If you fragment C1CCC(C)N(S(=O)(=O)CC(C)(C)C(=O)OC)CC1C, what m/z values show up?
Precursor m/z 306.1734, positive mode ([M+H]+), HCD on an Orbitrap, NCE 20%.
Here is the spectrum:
179.0370, 100
69.0695, 40
111.1165, 39
274.1474, 20
59.0489, 18
115.0750, 10
128.1430, 8
164.0374, 4
55.0540, 4
